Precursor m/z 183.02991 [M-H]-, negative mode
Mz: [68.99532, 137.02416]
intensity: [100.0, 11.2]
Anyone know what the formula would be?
C8H8O5
State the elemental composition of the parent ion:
C8H7O5-
Instrument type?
Orbitrap ID-X
Energy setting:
NCE 60%
